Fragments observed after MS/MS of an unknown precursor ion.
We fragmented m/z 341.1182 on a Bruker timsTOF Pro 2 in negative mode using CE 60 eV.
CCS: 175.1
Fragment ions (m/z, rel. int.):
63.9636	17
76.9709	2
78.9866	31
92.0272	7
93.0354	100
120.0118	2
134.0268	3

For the [M-H]- case the neutral comes to 341.1182 + 1.0073 = 342.1255 Da.
How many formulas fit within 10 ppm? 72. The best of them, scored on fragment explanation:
C15H22N2O5S +1.6 ppm, 100%
C12H23FN2O6S -1.8 ppm, 100%
C13H24F2N2O2S2 +2.2 ppm, 100%
C10H23ClN6O3S +4.1 ppm, 100%
Coverage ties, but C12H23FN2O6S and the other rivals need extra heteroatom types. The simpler C15H22N2O5S is right (+1.6 ppm; RDBE 6).
Breaking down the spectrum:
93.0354 C6H5O-, loss of C9H16N2O4S
92.0272 C6H4O-, loss of C9H17N2O4S
78.9866 CH3O2S-, loss of C14H18N2O3
63.9636 O2S-, loss of C15H21N2O3
Fragment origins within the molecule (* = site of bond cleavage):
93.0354 *Oc1cccc(*)c1
92.0272 *Oc1cccc(*)c1
78.9866 *S(C)(=O)=O
Identified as 3-{2-[(3S)-4-methanesulfonyl-3-methylpiperazin-1-yl]ethoxy}benzoic acid (C15H22N2O5S); SMILES: CC1CN(CCOc2cccc(C(=O)O)c2)CCN1S(C)(=O)=O
